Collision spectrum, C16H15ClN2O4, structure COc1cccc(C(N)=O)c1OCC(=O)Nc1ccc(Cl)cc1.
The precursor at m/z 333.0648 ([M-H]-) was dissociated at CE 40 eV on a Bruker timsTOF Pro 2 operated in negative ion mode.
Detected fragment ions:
30-100% at m/z 217.0299,151.0275.
5-30% at m/z 260.0361,216.0223,166.0507 [C8H8NO3-],242.0254,232.0538 [C13H11ClNO-],108.0217.
0-5% at m/z 126.0119 [C6H5ClN-].
CCS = 177.1
